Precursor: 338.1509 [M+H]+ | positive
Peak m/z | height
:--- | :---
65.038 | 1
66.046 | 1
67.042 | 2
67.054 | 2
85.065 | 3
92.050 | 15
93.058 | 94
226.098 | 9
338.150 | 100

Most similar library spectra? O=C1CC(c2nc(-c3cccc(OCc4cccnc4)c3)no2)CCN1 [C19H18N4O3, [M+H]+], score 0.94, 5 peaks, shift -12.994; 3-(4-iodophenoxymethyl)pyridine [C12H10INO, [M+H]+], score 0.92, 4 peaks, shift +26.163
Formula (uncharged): C19H19N3O3
Main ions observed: 226.098 C13H12N3O+; 93.058 C6H7N+; 92.050 C6H6N+
Which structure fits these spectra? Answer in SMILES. C(Oc1cccc(-c2noc(C3CCOCC3)n2)c1)c1cccnc1
MS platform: Bruker timsTOF Pro 2
CE: stepped 20/40/60 eV
CCS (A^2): 174.2
